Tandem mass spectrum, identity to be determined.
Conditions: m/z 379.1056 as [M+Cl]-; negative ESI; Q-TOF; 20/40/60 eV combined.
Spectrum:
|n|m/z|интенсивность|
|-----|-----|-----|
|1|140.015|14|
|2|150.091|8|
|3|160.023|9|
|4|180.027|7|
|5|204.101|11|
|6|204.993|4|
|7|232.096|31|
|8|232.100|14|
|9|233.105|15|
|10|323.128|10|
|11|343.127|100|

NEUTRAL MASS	344.1348
PRECURSOR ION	C16H19ClF3N2O3-
FRAGMENTS	343.127 C16H18F3N2O3-, 232.100 C13H14NO3-, 180.027 C6H5F3NO2-, 150.091 C9H12NO-
NEUTRAL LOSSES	ClH (hydrogen chloride) to 343.127
FORMULA	C16H19F3N2O3
RDBE	7
GROUPS	amide, lactam, benzene ring, trifluoromethyl
SMILES	CCOCc1cccc(NC(=O)C2CC(=O)N(CC(F)(F)F)C2)c1
NAME	N-[3-(ethoxymethyl)phenyl]-5-oxo-1-(2,2,2-trifluoroethyl)pyrrolidine-3-carboxamide
